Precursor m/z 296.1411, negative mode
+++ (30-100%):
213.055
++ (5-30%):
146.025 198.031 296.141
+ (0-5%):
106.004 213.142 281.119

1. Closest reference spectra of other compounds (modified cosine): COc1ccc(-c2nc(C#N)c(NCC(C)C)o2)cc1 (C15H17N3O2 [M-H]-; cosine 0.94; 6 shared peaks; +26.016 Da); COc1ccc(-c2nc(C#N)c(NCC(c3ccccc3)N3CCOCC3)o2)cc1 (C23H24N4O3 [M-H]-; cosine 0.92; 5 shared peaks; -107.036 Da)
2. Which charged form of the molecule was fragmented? [M-H]-
3. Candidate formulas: C8H21FN7O2P (+1.8 ppm), C17H19N3O2 (+2.2 ppm), C14H23ClF3N (+4.3 ppm), C11H24ClN3O4 (+9.6 ppm); 21 CHNOPSFCl formulas within 10 ppm
4. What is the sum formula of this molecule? C17H19N3O2
5. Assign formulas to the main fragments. 213.055 C11H7N3O2-; 198.031 C10H4N3O2-
6. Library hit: 5-(cyclohexylamino)-2-(4-methoxyphenyl)-1,3-oxazole-4-carbonitrile
7. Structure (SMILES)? COc1ccc(-c2nc(C#N)c(NC3CCCCC3)o2)cc1
8. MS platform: Bruker timsTOF Pro 2
9. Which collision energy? 20/40/60 eV combined
10. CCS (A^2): 180.1
